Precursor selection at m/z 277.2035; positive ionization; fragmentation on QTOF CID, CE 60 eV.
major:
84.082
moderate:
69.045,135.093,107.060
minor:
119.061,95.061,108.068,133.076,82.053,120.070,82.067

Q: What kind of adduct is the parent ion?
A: [M+H]+
Q: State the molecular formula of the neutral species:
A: C15H24N4O
Q: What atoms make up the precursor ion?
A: C15H25N4O+
Q: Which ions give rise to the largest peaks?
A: 135.093 C8H11N2+, 84.082 C5H10N+, 69.045 C3H5N2+
Q: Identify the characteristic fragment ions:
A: 84.082 = tetrahydropyridinium (piperidine type)
Q: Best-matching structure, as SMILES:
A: O=C(NC1CCCCC1)N1CCCCC1c1ncc[nH]1
